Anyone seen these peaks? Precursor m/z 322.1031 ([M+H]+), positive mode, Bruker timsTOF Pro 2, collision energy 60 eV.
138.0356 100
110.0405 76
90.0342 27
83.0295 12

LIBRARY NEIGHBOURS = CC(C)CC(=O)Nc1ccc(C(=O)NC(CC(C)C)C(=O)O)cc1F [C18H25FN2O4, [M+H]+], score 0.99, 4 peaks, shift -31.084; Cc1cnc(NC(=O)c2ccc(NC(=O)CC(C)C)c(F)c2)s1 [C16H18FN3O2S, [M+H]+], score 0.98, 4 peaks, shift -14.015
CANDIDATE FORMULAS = C7H18ClF2N7OS (+2.5 ppm), C15H16FN3O2S (+3.4 ppm), C11H22ClF2NO3S (-5.8 ppm), C11H20Cl2F3N3 (-8.8 ppm); 63 CHNOPSFCl formulas within 10 ppm
FORMULA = C15H16FN3O2S
PRECURSOR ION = C15H17FN3O2S+
SMILES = CC(C)CC(=O)Nc1ccc(C(=O)Nc2nccs2)cc1F
NAME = 3-fluoro-4-(3-methylbutanamido)-N-(1,3-thiazol-2-yl)benzamide
